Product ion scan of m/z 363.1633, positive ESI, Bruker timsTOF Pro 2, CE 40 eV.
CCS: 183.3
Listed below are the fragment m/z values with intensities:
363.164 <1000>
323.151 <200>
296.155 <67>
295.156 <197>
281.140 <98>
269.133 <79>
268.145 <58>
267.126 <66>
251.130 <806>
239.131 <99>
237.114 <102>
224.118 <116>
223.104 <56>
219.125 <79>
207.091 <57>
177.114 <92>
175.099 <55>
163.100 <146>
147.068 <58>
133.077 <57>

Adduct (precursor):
[M+H]+
Chemical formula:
C18H20F2N4O2
Structural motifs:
benzene ring, morpholine, pyrimidine
Top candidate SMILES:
FC(F)Oc1cccc(C2CN(c3cc(NC4CC4)ncn3)CCO2)c1
